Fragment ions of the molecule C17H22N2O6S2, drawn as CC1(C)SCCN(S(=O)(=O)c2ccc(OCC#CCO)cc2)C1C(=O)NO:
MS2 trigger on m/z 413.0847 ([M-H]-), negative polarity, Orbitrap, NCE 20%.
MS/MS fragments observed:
strong (>30%): 353.0800 [C15H17N2O6S-] 413.0833 [C17H21N2O6S2-]
medium (5-30%): 222.0226 [C10H8NO3S-] 225.0223 [C10H9O4S-] 240.0332 [C10H10NO4S-] 300.0360 [C12H14NO4S2-] 345.0572 [C13H17N2O5S2-] 383.0728 [C16H19N2O5S2-]
weak (<5%): 155.9888 [C6H4O3S-] 195.0120 [C9H7O3S-] 207.0118 210.0228 [C9H8NO3S-]
